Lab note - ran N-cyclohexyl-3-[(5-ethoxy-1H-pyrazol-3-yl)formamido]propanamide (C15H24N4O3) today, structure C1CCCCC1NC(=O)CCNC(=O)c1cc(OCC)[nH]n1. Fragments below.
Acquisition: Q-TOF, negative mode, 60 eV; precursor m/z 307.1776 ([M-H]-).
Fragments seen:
{"mz": [64.0057, 64.0072, 65.0153, 82.0181, 109.0189, 125.0232], "intensity": [2, 5, 16, 84, 3, 100]}
CCS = 176.3
